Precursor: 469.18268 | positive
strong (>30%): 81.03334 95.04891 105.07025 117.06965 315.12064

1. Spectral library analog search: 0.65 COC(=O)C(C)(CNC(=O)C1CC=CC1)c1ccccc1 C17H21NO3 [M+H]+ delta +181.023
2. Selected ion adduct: [M+Na]+
3. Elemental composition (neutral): C24H30O8
4. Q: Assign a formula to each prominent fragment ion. 315.12064 C16H20NaO5+; 117.06965 C9H9+; 105.07025 C8H9+; 95.04891 C6H7O+; 81.03334 C5H5O+
5. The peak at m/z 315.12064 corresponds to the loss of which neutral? C8H10O3
6. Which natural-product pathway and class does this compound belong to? Terpenoids; Diterpenoids
7. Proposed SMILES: CC(=O)OCC12C(=O)CC(C)C3(CC(c4ccoc4)OC3OC(C)=O)C1CCCC21CO1
8. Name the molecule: Gnaphalidin
9. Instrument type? Orbitrap ID-X
10. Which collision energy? NCE 60%
